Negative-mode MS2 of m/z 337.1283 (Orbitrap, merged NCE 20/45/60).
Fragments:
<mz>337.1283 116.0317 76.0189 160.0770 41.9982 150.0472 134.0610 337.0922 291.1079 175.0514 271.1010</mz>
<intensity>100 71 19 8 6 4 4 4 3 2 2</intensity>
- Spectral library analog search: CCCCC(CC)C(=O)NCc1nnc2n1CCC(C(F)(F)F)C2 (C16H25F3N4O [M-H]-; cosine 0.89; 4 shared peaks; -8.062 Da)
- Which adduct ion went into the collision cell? [M-H]-
- Monoisotopic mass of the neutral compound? 338.1354
- what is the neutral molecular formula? C16H17F3N4O
- Which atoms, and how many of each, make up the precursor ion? C16H16F3N4O-
- Diagnostic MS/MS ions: 41.9982 = cyanate
- Give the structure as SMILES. Cc1cccc(C(=O)NCc2nnc3n2CCC(C(F)(F)F)C3)c1
